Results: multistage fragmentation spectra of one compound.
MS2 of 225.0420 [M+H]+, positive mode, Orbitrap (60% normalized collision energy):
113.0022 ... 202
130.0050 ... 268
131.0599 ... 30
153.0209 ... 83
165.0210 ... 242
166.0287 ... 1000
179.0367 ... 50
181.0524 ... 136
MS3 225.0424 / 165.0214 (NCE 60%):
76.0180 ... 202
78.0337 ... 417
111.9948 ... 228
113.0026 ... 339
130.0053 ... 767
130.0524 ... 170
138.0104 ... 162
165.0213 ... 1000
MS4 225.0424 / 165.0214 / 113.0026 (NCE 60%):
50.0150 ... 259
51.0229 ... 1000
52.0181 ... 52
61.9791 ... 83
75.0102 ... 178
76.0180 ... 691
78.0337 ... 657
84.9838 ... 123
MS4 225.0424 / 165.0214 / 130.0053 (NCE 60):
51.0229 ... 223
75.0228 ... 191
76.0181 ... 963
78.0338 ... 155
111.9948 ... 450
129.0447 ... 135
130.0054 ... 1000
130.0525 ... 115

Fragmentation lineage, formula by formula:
C10H10ClN2O2+, minus C2H4O2 gives C8H6ClN2+
formula	C10H9ClN2O2
smiles	CCc1nc2ccc(Cl)cn2c1C(=O)O
